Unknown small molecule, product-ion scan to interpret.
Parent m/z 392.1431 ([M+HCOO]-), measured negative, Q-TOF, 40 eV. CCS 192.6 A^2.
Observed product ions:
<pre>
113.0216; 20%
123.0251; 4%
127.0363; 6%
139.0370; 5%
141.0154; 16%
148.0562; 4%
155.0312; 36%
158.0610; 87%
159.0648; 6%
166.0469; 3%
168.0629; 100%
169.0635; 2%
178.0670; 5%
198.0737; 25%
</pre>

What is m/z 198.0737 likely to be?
C10H10F2NO-
m/z 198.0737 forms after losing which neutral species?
C9H10N2O3
What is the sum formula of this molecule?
C18H19F2N3O2
What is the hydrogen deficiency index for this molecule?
10
Give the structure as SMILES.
Cc1ccc(CNC(=O)N2CCOC(c3ccc(F)c(F)c3)C2)cn1
